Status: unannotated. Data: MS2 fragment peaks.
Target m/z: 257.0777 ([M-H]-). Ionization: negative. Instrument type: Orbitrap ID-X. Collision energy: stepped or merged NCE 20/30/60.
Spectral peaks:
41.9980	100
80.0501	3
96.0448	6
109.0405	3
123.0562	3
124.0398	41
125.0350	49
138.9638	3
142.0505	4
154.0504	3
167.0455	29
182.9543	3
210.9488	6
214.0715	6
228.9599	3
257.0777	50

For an [M-H]- ion, the uncharged species has mass 257.0777 + 1.0073 = 258.0850 Da.
For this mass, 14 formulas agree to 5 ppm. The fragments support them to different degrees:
C8H16F2N2O3S 0.0 ppm, 58%
C10H14N2O6 -0.8 ppm, 94%
C6H10F4N6O -1.0 ppm, 46%
C11H18N2OS2 -4.2 ppm, 46%
C11H15FN2O2S +4.5 ppm, 78%
Only C10H14N2O6 explains m/z 167.0455, assigning it to C7H7N2O3-; C11H15FN2O2S does not.
Fragment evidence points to C10H14N2O6; deviation -0.8 ppm, 5 rings plus double bonds.
Going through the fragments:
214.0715 C9H12NO5-, loss of CHNO
167.0455 C7H7N2O3-, loss of C3H6O3
154.0504 C7H8NO3-, loss of C3H5NO3
125.0350 C5H5N2O2-, loss of an anhydropentose (C5H8O4)
124.0398 C6H6NO2-, loss of C4H7NO4
123.0562 C6H7N2O-, loss of C4H6O5
109.0405 C5H5N2O-, loss of C5H8O5
41.9980 CNO-, loss of C9H13NO5; cyanate
Substructure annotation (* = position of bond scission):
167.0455 *C(O)C(*)n1cc(C)c(=O)[nH]c1=O
125.0350 *n1cc(C)c(=O)[nH]c1=O
We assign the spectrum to 5-Methyluridine, formula C10H14N2O6, SMILES OC1C(CO)OC(n2cc(C)c(=O)[nH]c2=O)C1O.
What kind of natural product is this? Carbohydrates; Nucleosides
Has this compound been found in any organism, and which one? Ctenodiscus crispatus
